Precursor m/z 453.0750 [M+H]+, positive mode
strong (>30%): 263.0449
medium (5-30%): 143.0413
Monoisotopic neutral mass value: 452.0676
Write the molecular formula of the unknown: C20H18F2N2O4S2
Interpreted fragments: 143.0413 C6H5F2N2+
Structure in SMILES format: Cc1ccc(S(=O)(=O)Nc2cc(F)c(F)cc2NS(=O)(=O)c2ccc(C)cc2)cc1
MS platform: Orbitrap ID-X
Collision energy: NCE 20%
